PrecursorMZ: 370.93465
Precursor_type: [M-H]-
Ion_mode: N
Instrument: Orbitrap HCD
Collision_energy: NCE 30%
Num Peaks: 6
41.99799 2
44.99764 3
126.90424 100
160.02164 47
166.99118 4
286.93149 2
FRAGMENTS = 166.99118 C6H3N2O2S-, 126.90424 I-
FORMULA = C12H9IN2O2S
SMILES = O=C(NNC(=O)c1ccccc1I)c1cccs1
